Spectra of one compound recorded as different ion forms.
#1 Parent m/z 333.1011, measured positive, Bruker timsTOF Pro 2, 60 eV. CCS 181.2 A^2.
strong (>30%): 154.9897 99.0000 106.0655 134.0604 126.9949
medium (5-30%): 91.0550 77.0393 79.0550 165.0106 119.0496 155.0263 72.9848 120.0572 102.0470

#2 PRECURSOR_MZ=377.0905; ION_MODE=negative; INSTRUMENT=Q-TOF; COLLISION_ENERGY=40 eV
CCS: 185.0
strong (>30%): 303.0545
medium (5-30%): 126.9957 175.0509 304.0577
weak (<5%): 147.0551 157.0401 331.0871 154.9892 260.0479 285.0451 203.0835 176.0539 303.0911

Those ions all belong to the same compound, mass 332.0938 from 333.1011 as [M+H]+; 332.0923 from 377.0905 as [M+HCOO]-.
1. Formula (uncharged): C17H17ClN2O3
2. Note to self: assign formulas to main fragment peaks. from the [M+H]+ precursor, 154.9897 C7H4ClO2+, 134.0604 C8H8NO+, 126.9949 C6H4ClO+, 106.0655 C7H8N+, 99.0000 C5H4Cl+
3. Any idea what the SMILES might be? CCOc1cc(Cl)ccc1C(=O)NCc1cccc(C(N)=O)c1
